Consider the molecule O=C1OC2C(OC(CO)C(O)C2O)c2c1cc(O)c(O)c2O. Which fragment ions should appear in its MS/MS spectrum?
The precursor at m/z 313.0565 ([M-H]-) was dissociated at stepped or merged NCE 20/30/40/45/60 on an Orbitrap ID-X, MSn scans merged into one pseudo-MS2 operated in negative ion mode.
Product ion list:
FAINT: m/z 41.0031; 123.0453; 164.0115
MODERATE: m/z 81.0346; 93.0346; 109.0296; 121.0296; 137.0244; 148.0166; 149.0245; 151.0401; 165.0193; 207.0297; 235.0247; 313.0560
INTENSE: m/z 193.0141
